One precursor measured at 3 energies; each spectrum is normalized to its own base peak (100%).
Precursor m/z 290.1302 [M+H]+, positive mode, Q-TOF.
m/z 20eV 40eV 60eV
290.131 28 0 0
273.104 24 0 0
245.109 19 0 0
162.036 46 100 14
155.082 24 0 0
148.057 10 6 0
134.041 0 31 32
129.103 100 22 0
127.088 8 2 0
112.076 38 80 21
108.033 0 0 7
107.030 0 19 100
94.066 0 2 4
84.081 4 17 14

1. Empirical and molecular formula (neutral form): C15H16FN3O2
2. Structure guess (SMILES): NC(=O)C1CCN(C(=O)c2cc3c(F)cccc3[nH]2)CC1
